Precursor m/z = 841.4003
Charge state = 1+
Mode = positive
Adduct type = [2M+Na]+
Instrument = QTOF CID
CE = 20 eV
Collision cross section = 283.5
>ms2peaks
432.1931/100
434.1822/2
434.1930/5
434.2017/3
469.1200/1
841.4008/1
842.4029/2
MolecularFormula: C20H31N3O4S.
